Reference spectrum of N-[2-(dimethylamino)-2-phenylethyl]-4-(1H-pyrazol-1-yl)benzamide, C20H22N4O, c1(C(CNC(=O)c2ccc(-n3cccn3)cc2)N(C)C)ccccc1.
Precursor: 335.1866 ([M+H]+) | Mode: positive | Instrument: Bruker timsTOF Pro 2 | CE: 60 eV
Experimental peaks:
Minor (<5%)	90.0343,102.0347
Moderate (5-30%)	89.0389,115.0548,117.0453
Major (>30%)	116.0502,142.0534,143.0611,171.0563
